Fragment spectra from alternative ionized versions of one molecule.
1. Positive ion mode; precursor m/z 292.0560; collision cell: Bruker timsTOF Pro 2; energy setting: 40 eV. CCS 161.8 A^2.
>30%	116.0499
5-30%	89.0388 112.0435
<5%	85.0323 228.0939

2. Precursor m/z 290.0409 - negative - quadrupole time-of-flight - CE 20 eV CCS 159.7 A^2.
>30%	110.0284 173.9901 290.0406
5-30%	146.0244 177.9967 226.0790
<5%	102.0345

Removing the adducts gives 291.0487 from 292.0560 as [M+H]+, 291.0482 from 290.0409 as [M-H]-.
formula	C13H10FN3O2S
fragments	from the [M+H]+ precursor, 116.0499 C8H6N+, 89.0388 C7H5+
name	1-(4-cyanophenyl)-N-(3-fluoropyridin-4-yl)methanesulfonamide
smiles	N#Cc1ccc(CS(=O)(=O)Nc2ccncc2F)cc1
